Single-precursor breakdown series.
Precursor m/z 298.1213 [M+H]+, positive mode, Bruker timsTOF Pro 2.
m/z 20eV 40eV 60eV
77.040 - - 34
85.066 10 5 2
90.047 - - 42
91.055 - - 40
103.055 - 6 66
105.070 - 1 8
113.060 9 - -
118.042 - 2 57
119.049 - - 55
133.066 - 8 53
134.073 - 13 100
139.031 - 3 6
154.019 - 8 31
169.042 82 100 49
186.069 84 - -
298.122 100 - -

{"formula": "C15H20ClNO3", "smiles": "C1COCC(C(=O)NCCc2ccc(OC)cc2Cl)C1"}
